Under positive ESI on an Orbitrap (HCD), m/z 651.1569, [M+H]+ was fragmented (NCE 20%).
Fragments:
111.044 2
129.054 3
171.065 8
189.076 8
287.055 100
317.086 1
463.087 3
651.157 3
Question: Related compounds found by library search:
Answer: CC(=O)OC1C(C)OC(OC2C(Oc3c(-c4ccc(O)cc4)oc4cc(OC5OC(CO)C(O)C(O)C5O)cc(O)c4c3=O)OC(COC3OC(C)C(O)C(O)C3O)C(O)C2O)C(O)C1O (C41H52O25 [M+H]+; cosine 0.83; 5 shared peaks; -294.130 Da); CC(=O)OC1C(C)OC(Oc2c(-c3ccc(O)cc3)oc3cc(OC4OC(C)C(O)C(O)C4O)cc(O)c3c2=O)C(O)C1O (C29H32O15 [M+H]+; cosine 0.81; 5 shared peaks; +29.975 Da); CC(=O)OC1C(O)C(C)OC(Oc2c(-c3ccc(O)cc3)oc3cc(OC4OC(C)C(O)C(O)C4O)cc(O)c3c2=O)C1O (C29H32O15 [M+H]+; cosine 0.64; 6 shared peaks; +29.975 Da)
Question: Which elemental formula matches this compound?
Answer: C29H30O17
Question: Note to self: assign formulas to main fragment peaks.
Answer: 287.055 C15H11O6+; 189.076 C8H13O5+; 171.065 C8H11O4+
Question: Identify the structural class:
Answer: Flavonoids / Flavonoid glycosides
Question: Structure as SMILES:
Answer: CC(=O)OC1C(O)C(C)OC(OC2C(Oc3cc(O)c4c(=O)cc(-c5ccc(O)c(O)c5)oc4c3)OC(C(=O)O)C(O)C2O)C1O
